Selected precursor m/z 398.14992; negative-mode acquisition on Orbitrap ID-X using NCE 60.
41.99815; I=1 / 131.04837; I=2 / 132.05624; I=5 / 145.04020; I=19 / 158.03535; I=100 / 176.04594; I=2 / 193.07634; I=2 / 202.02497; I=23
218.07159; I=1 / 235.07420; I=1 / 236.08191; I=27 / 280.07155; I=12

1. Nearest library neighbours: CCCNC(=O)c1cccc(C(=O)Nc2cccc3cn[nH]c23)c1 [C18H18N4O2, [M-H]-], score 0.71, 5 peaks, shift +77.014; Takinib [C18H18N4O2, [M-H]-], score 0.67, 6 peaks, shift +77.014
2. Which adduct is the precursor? [M-H]-
3. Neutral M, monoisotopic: 399.1583
4. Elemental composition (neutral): C24H21N3O3
5. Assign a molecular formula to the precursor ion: C24H20N3O3-
6. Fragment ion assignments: 280.07155 C15H10N3O3-; 236.08191 C14H10N3O-; 202.02497 C9H4N3O3-; 158.03535 C8H4N3O-; 145.04020 C8H5N2O-; 132.05624 C7H6N3-
7. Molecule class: Organoheterocyclic compounds / Benzimidazoles
8. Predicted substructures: carboxylic acid; amide; benzene ring; imidazole
9. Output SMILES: O=C(O)c1ccc2c(c1)nc(NC(=O)c1ccccc1)n2CCCc1ccccc1
